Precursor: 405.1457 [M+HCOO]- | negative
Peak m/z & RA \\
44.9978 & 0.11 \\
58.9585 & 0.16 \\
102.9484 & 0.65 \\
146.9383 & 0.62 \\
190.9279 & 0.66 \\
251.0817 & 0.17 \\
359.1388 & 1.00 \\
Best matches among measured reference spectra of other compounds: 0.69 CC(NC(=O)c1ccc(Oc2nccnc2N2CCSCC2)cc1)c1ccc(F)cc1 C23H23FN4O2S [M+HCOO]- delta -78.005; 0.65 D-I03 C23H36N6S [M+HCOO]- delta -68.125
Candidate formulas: C22H20N2O3 (+0.3 ppm), C16H25ClF4O2 (-1.2 ppm), C10H23F2N6O4P (-3.2 ppm); 42 CHNOPSFCl formulas within 5 ppm
Formula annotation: C22H20N2O3
Output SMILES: COc1ccccc1C(=O)Nc1cccc(NC(=O)c2cccc(C)c2)c1
Instrument: Orbitrap ID-X
CE: NCE 15/20/60 merged
